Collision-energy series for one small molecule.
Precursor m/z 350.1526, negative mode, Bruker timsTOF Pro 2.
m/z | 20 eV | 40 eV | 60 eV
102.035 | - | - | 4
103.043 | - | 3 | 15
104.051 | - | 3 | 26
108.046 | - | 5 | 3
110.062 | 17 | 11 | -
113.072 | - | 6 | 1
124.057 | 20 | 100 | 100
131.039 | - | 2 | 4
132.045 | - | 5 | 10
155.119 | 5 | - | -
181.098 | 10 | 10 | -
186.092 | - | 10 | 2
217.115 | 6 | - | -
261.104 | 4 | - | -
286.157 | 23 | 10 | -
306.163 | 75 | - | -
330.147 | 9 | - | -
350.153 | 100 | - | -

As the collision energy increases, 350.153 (C17H21FN3O4-) gives way to 124.057 (C7H7FN-) as the dominant ion.
Name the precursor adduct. [M-H]-. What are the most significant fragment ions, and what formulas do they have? 306.163 C16H21FN3O2-; 181.098 C9H13N2O2-; 124.057 C7H7FN-; 110.062 C6H8NO-; 103.043 C7H5N-. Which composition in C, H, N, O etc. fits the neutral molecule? C17H22FN3O4. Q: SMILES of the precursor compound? Cc1cc(F)c(NC(=O)C2CCN(C(=O)N(C)C)CC2)cc1C(=O)O.
